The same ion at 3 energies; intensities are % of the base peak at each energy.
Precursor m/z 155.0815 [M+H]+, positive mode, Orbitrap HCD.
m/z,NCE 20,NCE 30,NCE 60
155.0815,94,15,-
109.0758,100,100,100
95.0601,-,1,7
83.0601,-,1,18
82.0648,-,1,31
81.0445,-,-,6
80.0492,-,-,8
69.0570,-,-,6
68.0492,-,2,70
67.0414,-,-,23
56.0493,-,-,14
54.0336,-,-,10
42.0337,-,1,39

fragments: 109.0758 C6H9N2+, 83.0601 C4H7N2+
formula: C7H10N2O2
name: 2-(1-methyl-1H-pyrazol-4-yl)propanoic acid
smiles: CC(C(=O)O)c1cnn(C)c1
